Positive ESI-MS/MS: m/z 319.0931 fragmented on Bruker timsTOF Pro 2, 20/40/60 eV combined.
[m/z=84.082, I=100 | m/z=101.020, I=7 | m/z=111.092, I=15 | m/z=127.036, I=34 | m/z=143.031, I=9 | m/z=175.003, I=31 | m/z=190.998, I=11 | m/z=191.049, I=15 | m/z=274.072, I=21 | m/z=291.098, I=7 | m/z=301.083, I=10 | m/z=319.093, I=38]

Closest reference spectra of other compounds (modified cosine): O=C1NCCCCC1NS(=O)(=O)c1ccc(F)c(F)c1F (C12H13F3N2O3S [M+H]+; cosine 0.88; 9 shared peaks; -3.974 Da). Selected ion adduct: [M+H]+. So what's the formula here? C13H16F2N2O3S. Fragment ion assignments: 274.072 C12H14F2NO2S+; 191.049 C6H11N2O3S+; 175.003 C7H5F2OS+; 127.036 C7H5F2+; 84.082 C5H10N+. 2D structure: c1(C)cc(F)c(S(=O)(=O)NC2CCCCNC2=O)cc1F.
